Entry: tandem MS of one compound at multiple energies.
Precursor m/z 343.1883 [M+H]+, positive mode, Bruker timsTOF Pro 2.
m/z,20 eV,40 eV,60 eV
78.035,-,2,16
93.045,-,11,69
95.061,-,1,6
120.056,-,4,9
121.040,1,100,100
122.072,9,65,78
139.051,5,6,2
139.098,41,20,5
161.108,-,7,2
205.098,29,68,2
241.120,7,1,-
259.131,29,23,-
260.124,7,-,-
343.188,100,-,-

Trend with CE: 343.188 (C17H23N6O2+) dominant early, 121.040 (C6H5N2O+) dominant late.
fragments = 259.131 C12H15N6O+, 205.098 C11H13N2O2+, 139.098 C6H11N4+, 122.072 C6H8N3+, 121.040 C6H5N2O+, 93.045 C5H5N2+, 78.035 C5H4N+
formula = C17H22N6O2
smiles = CC(C)(C)C(=O)Nc1ccncc1C(=O)NC1CCCn2ncnc21
